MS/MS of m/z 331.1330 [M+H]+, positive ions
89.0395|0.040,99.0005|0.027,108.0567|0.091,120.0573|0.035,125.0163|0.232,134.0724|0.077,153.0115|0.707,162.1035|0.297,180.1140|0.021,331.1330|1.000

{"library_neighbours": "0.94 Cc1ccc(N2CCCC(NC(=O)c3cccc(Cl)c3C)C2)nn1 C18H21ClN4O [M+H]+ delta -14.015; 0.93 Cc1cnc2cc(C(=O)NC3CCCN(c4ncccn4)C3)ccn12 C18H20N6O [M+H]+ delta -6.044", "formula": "C17H19ClN4O", "fragments": "153.0115 C8H6ClO+; 125.0163 C7H6Cl+; 89.0395 C7H5+", "groups": "amide, benzene ring, piperidine, aryl chloride", "smiles": "Cc1ccc(C(=O)NC2CCCN(c3cccnn3)C2)c(Cl)c1", "instrument": "Bruker timsTOF Pro 2", "collision_energy": "20/40/60 eV combined", "ccs": "174.5"}
